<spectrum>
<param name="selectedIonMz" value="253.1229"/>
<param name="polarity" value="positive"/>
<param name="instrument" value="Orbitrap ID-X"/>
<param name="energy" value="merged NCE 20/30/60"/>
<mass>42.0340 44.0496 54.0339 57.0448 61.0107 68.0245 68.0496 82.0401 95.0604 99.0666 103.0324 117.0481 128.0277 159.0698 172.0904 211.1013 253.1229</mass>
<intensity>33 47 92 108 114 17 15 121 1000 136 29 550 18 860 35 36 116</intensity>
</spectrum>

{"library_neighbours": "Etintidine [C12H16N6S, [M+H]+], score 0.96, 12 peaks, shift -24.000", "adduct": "[M+H]+", "candidate_formulas": "C10H16N6S (-0.4 ppm), C7H14F2N6O2 (+3.9 ppm), C9H20N2O4S (+4.9 ppm); 10 CHNOPSFCl formulas within 5 ppm", "formula": "C10H16N6S", "precursor_ion": "C10H17N6S+", "fragments": "159.0698 C5H11N4S+, 117.0481 C4H9N2S+, 99.0666 C3H7N4+, 95.0604 C5H7N2+, 82.0401 C3H4N3+", "groups": "nitrile; guanidine; thioether; imidazole", "smiles": "CN=C(NC#N)NCCSCc1nc[nH]c1C", "name": "cimetidine"}
